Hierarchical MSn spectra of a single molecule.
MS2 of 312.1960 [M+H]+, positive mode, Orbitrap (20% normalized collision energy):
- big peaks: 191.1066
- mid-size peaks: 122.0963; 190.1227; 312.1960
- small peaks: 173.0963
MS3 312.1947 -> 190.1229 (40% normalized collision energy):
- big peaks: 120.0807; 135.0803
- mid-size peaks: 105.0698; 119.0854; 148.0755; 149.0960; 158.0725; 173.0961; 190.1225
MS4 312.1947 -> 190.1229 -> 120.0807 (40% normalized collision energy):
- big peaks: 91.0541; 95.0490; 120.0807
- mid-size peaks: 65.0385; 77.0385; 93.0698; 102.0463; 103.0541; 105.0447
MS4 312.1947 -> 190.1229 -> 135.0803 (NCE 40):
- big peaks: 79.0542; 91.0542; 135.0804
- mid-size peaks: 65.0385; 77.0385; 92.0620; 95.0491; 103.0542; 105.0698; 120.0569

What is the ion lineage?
C20H26NO2+ -(C8H10O)-> C12H16NO+ -(C4H6O)-> C8H10N+
C20H26NO2+ -(C8H10O)-> C12H16NO+ -(C3H5N)-> C9H11O+
Write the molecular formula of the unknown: C20H25NO2
Putative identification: N-(2,5-dimethylphenyl)-4-(4-methoxy-3-methylphenyl)butanamide
Structure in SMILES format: COc1ccc(CCCC(=O)Nc2cc(C)ccc2C)cc1C
